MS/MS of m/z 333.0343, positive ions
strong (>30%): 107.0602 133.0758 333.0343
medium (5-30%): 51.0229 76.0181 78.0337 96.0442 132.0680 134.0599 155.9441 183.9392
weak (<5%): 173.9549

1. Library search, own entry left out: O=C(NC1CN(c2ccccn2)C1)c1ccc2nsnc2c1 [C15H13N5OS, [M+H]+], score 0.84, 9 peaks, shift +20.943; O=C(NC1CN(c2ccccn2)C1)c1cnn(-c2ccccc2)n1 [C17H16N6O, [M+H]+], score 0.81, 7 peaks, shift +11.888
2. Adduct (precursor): [M+H]+
3. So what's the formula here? C14H13BrN4O
4. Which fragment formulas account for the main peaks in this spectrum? 133.0758 C8H9N2+, 107.0602 C6H7N2+, 78.0337 C5H4N+
5. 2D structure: O=C(NC1CN(c2ccccn2)C1)c1cncc(Br)c1
6. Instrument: Orbitrap ID-X, MSn scans merged into one pseudo-MS2
7. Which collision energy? stepped or merged NCE 20/40/45/60
